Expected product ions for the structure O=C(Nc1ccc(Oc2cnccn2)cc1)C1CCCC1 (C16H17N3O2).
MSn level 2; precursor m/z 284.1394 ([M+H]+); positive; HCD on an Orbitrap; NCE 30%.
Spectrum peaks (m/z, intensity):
strong (>30%): 69.0697 [C5H9+] 188.0819 [C10H10N3O+] 284.1397 [C16H18N3O2+]
medium (5-30%): 93.0572 [C6H7N+] 97.0647 [C6H9O+] 92.0493 [C6H6N+] 198.0663 [C11H8N3O+]
weak (<5%): 266.1291 [C16H16N3O+] 41.0386 [C3H5+] 125.0947 160.0868 [C9H10N3+]
